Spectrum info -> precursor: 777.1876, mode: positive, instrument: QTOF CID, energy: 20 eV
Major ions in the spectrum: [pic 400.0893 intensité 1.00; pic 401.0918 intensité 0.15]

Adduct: [2M+Na]+
Formula: C18H14F3N3O3
Rdbe: 12
